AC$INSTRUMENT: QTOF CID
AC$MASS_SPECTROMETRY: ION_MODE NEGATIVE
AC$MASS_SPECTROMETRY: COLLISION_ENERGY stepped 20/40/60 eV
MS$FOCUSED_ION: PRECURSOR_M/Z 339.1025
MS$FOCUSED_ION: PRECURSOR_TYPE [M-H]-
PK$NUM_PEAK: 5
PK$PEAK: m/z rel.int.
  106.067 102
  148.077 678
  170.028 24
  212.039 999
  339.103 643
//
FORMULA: C15H20N2O5S
SMILES: CC(=O)Nc1cc(S(=O)(=O)N2CCCCC2C(=O)O)ccc1C
